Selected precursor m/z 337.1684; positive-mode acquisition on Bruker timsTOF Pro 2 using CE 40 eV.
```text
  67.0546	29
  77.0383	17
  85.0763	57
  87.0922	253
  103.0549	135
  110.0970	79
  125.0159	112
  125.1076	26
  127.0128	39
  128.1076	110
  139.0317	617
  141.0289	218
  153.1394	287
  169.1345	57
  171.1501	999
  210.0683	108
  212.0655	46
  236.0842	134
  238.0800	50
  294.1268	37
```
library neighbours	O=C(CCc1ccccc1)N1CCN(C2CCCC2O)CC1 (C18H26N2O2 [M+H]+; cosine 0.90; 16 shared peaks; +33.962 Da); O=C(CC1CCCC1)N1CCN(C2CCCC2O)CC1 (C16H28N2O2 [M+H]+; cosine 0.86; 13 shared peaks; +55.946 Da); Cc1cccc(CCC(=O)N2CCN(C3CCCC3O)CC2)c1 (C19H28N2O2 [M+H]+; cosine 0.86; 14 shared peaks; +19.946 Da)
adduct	[M+H]+
candidate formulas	C18H25ClN2O2 (+2.0 ppm), C17H30Cl2O2 (-3.5 ppm), C12H25F4N2O2P (+6.4 ppm), C19H28OS2 (+8.8 ppm); 44 CHNOPSFCl formulas within 10 ppm
formula	C18H25ClN2O2
precursor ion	C18H26ClN2O2+
fragments	171.1501 C9H19N2O+, 153.1394 C9H17N2+, 139.0317 C8H8Cl+
diagnostic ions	125.0159 = chlorobenzyl
rdbe	7
groups	amide, alcohol, tertiary amine, benzene ring, piperazine, aryl chloride
smiles	O=C(CCc1ccccc1Cl)N1CCN(C2CCCC2O)CC1
